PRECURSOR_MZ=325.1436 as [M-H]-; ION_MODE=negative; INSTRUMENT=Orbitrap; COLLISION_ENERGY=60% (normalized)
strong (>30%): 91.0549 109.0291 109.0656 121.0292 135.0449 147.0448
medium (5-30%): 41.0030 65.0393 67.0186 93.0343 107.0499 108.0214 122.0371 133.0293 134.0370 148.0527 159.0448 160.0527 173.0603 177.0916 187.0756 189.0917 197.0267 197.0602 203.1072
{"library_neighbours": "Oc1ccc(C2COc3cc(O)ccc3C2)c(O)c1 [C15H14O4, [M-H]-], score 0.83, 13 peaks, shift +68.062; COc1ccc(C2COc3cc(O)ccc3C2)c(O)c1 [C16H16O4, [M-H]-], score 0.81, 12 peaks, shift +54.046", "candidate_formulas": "C21H23FS (+1.3 ppm), C13H19FN6O3 (+1.9 ppm), C10H24Cl2N8 (+2.4 ppm), C20H22O4 (-2.9 ppm); 22 CHNOPSFCl formulas within 5 ppm", "formula": "C20H22O4", "smiles": "CC(C)=CCc1c(O)ccc2c1OCC(c1ccc(O)cc1O)C2", "name": "Preglabridin"}
